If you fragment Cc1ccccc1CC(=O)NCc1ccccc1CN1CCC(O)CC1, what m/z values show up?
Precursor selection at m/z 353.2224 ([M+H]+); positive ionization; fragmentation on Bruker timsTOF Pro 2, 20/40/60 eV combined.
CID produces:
<peaks>
77.0387 [50] = C6H5+
79.0544 [29] = C6H7+
91.0547 [69] = C7H7+
93.0704 [142] = C7H9+
103.0545 [25] = C8H7+
105.0704 [482] = C8H9+
118.0657 [36] = C8H8N+
120.0815 [985] = C8H10N+
204.1387 [41] = C13H18NO+
252.1388 [69] = C17H18NO+
353.2238 [1000] = C22H29N2O2+
</peaks>
CCS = 185.8
